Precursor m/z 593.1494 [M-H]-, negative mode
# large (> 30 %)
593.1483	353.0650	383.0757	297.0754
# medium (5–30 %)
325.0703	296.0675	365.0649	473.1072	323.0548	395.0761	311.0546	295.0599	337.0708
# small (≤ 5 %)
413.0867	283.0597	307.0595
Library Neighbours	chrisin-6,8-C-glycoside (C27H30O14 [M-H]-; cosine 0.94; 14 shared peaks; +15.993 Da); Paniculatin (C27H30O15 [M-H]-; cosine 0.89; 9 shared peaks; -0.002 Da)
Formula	C27H30O15
Rdbe	13
Class	Flavonoid glycosides
Np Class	Shikimates and Phenylpropanoids / Flavonoids
Smiles	O=c1cc(-c2ccc(O)cc2)oc2c(C3OC(CO)C(O)C(O)C3O)c(O)c(C3OC(CO)C(O)C(O)C3O)c(O)c12
Name	Vicenin 2
Instrument	Orbitrap ID-X
Collision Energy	stepped or merged NCE 20/45/60
